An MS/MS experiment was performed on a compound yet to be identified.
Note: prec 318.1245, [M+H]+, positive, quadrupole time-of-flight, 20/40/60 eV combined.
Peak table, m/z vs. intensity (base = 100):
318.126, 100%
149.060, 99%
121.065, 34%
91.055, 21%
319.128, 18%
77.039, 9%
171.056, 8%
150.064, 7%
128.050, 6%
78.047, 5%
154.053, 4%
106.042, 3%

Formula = C19H15N3O2
Smiles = COc1ccc(-c2nc(-c3nccc4ccccc34)no2)c(C)c1
